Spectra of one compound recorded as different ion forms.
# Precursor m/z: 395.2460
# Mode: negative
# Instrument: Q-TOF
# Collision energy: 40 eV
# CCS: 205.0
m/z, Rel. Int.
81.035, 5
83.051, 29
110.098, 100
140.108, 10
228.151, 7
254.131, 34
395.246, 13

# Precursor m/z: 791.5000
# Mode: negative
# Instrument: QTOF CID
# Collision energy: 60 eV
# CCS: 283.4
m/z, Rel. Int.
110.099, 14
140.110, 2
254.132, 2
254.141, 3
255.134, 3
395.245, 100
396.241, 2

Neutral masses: 396.2533 from 395.2460 as [M-H]-, 396.2536 from 791.5000 as [2M-H]-.
Which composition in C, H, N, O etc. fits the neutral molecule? C23H32N4O2. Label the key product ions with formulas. from the [M-H]- precursor, 254.131 C15H16N3O-; 228.151 C14H18N3-; 140.108 C8H14NO-; 110.098 C7H12N-; 83.051 C5H7O-. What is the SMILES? CC(C)(C)c1ccc(Cn2nccc2NC(=O)N2CCOCC3(CCC3)C2)cc1. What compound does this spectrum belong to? N-{1-[(4-tert-butylphenyl)methyl]-1H-pyrazol-5-yl}-6-oxa-9-azaspiro[3.6]decane-9-carboxamide.
